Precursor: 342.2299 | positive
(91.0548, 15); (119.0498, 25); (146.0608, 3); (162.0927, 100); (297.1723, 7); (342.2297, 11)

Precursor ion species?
[M+H]+
Identify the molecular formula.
C19H27N5O
Fragmentation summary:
162.0927 C10H12NO+, 119.0498 C8H7O+, 91.0548 C7H7+
2D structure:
CCc1nc(C2CCN(C(=O)c3ccccc3CN(C)C)CC2)n[nH]1
Instrument:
Bruker timsTOF Pro 2
Energy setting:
20/40/60 eV combined
